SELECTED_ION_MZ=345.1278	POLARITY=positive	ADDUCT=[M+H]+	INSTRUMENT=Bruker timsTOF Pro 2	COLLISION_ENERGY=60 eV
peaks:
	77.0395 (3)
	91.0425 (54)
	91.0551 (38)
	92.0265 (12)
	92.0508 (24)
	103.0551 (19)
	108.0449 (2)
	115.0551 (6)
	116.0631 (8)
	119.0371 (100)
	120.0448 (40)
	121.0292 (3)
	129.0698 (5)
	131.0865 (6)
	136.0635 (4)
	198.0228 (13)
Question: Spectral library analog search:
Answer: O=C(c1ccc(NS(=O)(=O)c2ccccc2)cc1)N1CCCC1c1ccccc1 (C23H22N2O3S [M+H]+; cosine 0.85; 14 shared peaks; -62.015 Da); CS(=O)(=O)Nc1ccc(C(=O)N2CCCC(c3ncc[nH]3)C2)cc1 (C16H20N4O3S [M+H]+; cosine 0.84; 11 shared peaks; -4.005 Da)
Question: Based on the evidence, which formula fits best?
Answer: C18H20N2O3S
Question: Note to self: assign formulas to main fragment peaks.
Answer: 120.0448 C7H6NO+; 119.0371 C7H5NO+; 92.0508 C6H6N+; 91.0551 C7H7+; 91.0425 C6H5N+
Question: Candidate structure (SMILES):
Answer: CS(=O)(=O)Nc1ccc(C(=O)NCC2(c3ccccc3)CC2)cc1
